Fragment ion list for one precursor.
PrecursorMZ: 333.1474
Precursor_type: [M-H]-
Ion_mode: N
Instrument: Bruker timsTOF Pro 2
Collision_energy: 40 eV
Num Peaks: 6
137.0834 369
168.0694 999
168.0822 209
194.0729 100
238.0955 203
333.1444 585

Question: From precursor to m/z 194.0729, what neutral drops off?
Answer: C6H9N3O
Question: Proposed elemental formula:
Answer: C18H18N6O
Question: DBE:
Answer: 13
Question: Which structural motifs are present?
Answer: amide, aniline nitrogen, benzene ring, pyridine
Question: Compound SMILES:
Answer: Cc1nc2n(n1)CCN(C(=O)c1ccc(Nc3ccncc3)cc1)C2
